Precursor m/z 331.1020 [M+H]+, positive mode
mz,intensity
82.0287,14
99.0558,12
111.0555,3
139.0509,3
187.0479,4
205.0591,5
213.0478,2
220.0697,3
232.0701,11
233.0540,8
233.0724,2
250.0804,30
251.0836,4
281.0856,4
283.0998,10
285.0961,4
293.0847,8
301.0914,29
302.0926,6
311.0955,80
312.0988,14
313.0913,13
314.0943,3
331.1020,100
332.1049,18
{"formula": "C13H13F3N4O3", "groups": "amide, pyrazole, trifluoromethyl", "smiles": "O=C(Cn1nc(C(F)(F)F)c2c1CCOC2)NCc1cocn1", "instrument": "Bruker timsTOF Pro 2", "collision_energy": "20 eV", "ccs": "165.8"}
